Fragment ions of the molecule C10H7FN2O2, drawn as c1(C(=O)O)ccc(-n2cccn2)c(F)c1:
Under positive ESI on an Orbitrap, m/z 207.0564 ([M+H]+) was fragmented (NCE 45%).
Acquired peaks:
83.0288 = 0.17
89.0383 = 0.19
109.0445 = 0.81
116.0492 = 1.00
122.0398 = 0.12
132.0442 = 0.16
134.0399 = 0.11
134.0598 = 0.46
135.0476 = 0.13
136.0555 = 0.57
142.0524 = 0.16
143.0602 = 0.14
159.0551 = 0.12
161.0508 = 0.16
163.0664 = 0.33
166.0298 = 0.12
180.0454 = 0.20
189.0458 = 0.14
207.0563 = 0.32
